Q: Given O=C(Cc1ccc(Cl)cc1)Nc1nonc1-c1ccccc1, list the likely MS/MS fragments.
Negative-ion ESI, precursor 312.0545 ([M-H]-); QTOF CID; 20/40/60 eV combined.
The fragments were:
{"peakList": [[193.018, 999], [312.056, 639], [209.012, 580], [150.996, 285], [125.016, 131]]}
